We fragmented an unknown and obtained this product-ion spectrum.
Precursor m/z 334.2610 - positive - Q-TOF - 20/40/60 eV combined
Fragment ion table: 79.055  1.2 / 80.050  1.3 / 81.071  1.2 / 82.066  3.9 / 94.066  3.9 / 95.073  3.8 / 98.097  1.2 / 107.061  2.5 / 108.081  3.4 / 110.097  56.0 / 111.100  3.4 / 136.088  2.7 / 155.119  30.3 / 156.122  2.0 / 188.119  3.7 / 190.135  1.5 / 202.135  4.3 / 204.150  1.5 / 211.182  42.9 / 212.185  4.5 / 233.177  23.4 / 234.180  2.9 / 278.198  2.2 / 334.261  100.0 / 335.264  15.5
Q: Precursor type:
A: [M+H]+
Q: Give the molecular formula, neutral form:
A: C18H31N5O
Q: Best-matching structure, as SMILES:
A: n1cc(C)nc(NCC2CCN(CC(=O)NC(C)(C)C)CC2)c1C
